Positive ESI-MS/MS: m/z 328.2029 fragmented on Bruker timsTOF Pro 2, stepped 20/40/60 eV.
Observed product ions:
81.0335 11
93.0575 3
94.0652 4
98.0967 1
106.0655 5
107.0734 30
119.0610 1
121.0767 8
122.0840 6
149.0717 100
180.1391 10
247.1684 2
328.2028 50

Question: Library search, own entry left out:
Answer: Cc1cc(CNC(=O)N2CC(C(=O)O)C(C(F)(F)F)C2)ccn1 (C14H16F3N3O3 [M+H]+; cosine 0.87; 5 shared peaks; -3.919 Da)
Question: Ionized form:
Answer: [M+H]+
Question: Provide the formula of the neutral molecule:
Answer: C19H25N3O2
Question: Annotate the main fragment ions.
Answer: 149.0717 C8H9N2O+, 107.0734 C7H9N+, 81.0335 C5H5O+
Question: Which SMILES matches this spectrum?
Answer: Cc1cnccc1CNC(=O)N(Cc1ccoc1)C1CCCCC1
